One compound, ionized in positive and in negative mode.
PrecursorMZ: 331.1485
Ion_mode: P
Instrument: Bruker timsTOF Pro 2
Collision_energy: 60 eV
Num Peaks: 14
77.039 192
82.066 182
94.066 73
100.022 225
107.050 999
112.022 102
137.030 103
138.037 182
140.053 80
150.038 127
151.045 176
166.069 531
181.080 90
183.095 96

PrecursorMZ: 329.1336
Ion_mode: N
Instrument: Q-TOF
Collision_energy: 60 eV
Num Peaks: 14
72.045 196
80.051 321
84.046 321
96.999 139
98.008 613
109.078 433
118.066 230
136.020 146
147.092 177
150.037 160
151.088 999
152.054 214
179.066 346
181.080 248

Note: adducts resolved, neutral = 330.1412 from 331.1485 as [M+H]+, 330.1409 from 329.1336 as [M-H]-.
Formula: C18H22N2O2S
Fragments: from the [M-H]- precursor, 181.080 C9H13N2S-; 179.066 C9H11N2S-; 98.008 C4H4NS-; 84.046 C4H6NO-; 80.051 C5H6N-
Smiles: Cc1cnc(C2CCN(C(=O)CCc3ccc(O)cc3)CC2)s1
